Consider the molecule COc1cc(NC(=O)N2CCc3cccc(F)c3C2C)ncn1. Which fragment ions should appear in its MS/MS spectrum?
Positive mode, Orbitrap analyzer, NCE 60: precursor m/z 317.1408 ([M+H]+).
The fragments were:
```text
152.0454  67 [C6H6N3O2+]
150.0713  36 [C9H9FN+]
149.0761  96 [C10H10F+]
147.0603  21 [C10H8F+]
126.0660  26 [C5H8N3O+]
111.0187  94
109.0446  100 [C7H6F+]
85.0393  33 [C3H5N2O+]
```
